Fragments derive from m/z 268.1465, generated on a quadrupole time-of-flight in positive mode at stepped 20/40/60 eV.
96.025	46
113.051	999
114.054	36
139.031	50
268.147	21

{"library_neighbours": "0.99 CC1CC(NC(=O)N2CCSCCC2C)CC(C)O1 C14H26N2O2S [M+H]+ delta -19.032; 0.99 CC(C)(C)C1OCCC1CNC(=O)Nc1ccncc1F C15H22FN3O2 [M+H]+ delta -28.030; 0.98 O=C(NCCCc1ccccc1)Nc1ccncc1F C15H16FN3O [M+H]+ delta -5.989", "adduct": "[M+H]+", "formula": "C13H18FN3O2", "smiles": "COCCC1(CNC(=O)Nc2ccncc2F)CC1"}
